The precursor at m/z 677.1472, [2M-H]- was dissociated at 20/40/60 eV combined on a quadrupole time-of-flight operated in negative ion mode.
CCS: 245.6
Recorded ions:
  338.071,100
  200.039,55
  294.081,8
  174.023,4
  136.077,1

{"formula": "C15H17NO6S", "fragments": "338.071 C15H16NO6S-, 294.081 C14H16NO4S-, 200.039 C8H10NO3S-, 174.023 C6H8NO3S-", "smiles": "OC(=O)c1cc(COC)cc(S(=O)(=O)NCc2ccoc2C)c1"}
